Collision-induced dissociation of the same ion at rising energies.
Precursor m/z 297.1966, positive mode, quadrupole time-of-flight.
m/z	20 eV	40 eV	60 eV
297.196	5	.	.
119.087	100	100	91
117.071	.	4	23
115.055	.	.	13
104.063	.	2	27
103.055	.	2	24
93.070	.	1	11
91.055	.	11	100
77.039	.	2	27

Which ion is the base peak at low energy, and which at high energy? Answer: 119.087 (C9H11+) and 91.055 (C7H7+), respectively.
Adduct: [M+H]+
Fragments: 119.087 C9H11+; 117.071 C9H9+; 115.055 C9H7+; 104.063 C8H8+; 103.055 C8H7+; 93.070 C7H9+; 91.055 C7H7+; 77.039 C6H5+
Formula: C19H24N2O
Smiles: CC(=O)Nc1ccc(CCNCc2c(C)cccc2C)cc1
